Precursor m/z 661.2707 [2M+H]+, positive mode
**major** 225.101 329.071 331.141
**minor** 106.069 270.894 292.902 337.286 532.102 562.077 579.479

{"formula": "C16H18N4O4", "smiles": "O=C(c1cn(C2COCC2O)nn1)N1CCOc2ccccc2C1", "instrument": "Bruker timsTOF Pro 2", "collision_energy": "20/40/60 eV combined", "ccs": "233.3"}
